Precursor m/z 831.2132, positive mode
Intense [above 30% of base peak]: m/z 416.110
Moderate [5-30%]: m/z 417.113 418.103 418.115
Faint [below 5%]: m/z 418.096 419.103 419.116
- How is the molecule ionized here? [2M+H]+
- Write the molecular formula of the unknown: C20H21N3O3S2
- Which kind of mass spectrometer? Bruker timsTOF Pro 2
- Energy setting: 20 eV
- Collision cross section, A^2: 265.4
